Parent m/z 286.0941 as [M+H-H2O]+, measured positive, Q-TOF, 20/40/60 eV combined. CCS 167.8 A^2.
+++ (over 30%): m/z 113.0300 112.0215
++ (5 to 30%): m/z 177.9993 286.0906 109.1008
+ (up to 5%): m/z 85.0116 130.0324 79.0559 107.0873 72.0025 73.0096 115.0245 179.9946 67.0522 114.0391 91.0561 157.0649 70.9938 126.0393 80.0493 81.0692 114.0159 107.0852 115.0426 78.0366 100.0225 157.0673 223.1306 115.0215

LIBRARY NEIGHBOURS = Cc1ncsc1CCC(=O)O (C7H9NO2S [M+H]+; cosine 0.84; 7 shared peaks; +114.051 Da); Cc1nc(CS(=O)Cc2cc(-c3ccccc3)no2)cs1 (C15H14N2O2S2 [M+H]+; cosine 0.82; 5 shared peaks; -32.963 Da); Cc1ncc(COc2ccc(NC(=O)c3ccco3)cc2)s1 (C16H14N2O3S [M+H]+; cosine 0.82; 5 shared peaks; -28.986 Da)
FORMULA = C13H21NO3S2
GROUPS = sulfone; alcohol; thiazole
SMILES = Cc1cnc(CS(=O)(=O)CC2(O)CCC(C)CC2)s1
NAME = 4-methyl-1-{[(5-methyl-1,3-thiazol-2-yl)methanesulfonyl]methyl}cyclohexan-1-ol
